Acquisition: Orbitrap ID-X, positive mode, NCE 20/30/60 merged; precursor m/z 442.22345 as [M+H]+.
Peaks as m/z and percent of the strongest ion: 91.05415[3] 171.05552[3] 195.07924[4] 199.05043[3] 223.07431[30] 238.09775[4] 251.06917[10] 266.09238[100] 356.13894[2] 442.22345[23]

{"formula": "C26H27N5O2", "smiles": "C1CN(Cc2ccccc2)CCN1C(=O)c1cnn(-c2ccc(OC)cc2)c1-n1cccc1"}
